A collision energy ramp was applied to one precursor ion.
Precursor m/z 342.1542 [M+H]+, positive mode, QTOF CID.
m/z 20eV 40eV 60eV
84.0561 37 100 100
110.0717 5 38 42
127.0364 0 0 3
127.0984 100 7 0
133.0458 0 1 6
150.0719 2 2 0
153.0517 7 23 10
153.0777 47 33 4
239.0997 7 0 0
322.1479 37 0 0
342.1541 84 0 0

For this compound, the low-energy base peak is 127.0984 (C5H11N4+) and the high-energy base peak is 84.0561 (C3H6N3+).
1. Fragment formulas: 322.1479 C15H18F2N5O+, 153.0777 C6H9N4O+, 127.0984 C5H11N4+, 110.0717 C5H8N3+, 84.0561 C3H6N3+
2. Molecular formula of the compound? C15H18F3N5O
3. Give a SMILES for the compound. CC(NC(=O)NCCc1ccc(C(F)(F)F)cc1)c1nncn1C
4. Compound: 3-[1-(4-methyl-4H-1,2,4-triazol-3-yl)ethyl]-1-{2-[4-(trifluoromethyl)phenyl]ethyl}urea
